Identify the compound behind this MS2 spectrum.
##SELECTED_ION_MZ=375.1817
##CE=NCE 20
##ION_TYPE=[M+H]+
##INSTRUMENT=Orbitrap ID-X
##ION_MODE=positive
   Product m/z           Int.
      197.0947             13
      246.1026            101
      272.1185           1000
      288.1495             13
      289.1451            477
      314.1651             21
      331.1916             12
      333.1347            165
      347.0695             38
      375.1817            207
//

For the [M+H]+ case the neutral comes to 375.1817 - 1.0073 = 374.1744 Da.
How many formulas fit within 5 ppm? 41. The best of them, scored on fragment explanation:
C22H22N4O2 +0.4 ppm, 98%
C14H23F5N4O2 +0.8 ppm, 98%
C12H20F2N10O2 +1.5 ppm, 98%
Tied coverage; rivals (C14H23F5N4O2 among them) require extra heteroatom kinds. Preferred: C22H22N4O2, +0.4 ppm, RDBE 14.
Main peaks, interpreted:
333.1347 C19H17N4O2+, loss of propene (C3H6)
289.1451 C18H17N4+, loss of C4H6O2
272.1185 C18H14N3+, loss of C4H9NO2
246.1026 C16H12N3+, loss of C6H11NO2
Fragments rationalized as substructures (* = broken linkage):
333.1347 *OC(=O)NC1Cc2c(n(Cc3ccccn3)c3ccc(C#N)cc23)C1
289.1451 *NC1Cc2c(n(Cc3ccccn3)c3ccc(C#N)cc23)C1
272.1185 *C1Cc2c(n(Cc3ccccn3)c3ccc(C#N)cc23)C1
Which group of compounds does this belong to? Indoles and derivatives / N-alkylindoles
Structure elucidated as CC(C)OC(=O)NC1Cc2c(n(Cc3ccccn3)c3ccc(C#N)cc23)C1; its formula is C22H22N4O2.
